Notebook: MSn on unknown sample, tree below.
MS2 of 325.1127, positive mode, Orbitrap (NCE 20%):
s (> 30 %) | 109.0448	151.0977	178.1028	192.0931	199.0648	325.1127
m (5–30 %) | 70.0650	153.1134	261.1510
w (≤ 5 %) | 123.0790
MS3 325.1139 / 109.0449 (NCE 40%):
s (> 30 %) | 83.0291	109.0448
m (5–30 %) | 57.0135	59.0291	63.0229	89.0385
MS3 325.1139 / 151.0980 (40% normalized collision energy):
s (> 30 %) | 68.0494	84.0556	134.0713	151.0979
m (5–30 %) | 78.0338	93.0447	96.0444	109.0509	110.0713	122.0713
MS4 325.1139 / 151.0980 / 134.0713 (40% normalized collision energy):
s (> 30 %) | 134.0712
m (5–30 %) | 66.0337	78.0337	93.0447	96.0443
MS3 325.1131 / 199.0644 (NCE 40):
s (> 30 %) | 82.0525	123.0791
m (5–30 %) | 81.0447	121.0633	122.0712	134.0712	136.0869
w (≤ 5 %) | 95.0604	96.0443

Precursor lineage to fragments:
C14H18FN4O2S+, minus C7H12N4O2S gives C7H6F+
C14H18FN4O2S+, minus C7H7FO2S gives C7H11N4+, minus H3N gives C7H8N3+
C14H18FN4O2S+, minus C7H7FO gives C7H11N4OS+
ADDUCT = [M+H]+
FORMULA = C14H17FN4O2S
NAME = 3-{1-[(3-FLUOROPHENYL)METHANESULFONYL]PYRROLIDIN-2-YL}-5-METHYL-4H-1,2,4-TRIAZOLE
SMILES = Cc1nc(C2CCCN2S(=O)(=O)Cc2cccc(F)c2)n[nH]1
